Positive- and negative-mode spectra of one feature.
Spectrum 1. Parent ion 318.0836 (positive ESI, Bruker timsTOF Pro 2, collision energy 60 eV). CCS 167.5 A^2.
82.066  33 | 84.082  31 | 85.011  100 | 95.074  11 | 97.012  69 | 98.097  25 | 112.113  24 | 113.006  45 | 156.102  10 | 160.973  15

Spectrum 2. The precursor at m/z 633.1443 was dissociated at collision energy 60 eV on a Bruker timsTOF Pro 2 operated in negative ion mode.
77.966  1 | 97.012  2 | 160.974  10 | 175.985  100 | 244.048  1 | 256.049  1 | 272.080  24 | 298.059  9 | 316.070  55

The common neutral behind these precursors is 317.0763 from 318.0836 as [M+H]+; 317.0758 from 633.1443 as [2M-H]-.
1. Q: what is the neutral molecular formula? C13H19NO4S2
2. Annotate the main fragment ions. from the [2M-H]- precursor, 316.070 C13H18NO4S2-; 298.059 C13H16NO3S2-; 272.080 C12H18NO2S2-; 175.985 C5H6NO2S2-; 160.974 C5H5O2S2-
3. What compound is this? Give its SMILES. Cc1ccsc1S(=O)(=O)N1CCC(CCC(=O)O)CC1
4. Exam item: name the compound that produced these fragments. 3-{1-[(3-methylthiophen-2-yl)sulfonyl]piperidin-4-yl}propanoic acid
